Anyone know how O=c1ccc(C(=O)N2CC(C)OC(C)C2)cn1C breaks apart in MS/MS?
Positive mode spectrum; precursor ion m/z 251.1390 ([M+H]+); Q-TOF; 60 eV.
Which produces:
moz:67.042 ab:17 id:C4H5N+
moz:77.039 ab:13
moz:78.033 ab:21 id:C5H4N+
moz:80.049 ab:85 id:C5H6N+
moz:81.057 ab:27 id:C5H7N+
moz:82.065 ab:20 id:C5H8N+
moz:84.044 ab:94 id:C4H6NO+
moz:92.050 ab:12 id:C6H6N+
moz:96.046 ab:12 id:C5H6NO+
moz:97.028 ab:21 id:C5H5O2+
moz:108.045 ab:65 id:C6H6NO+
moz:109.052 ab:100 id:C6H7NO+
moz:110.060 ab:86 id:C6H8NO+
moz:136.074 ab:12
moz:138.056 ab:50 id:C7H8NO2+
moz:165.067 ab:22 id:C8H9N2O2+
CCS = 163.8
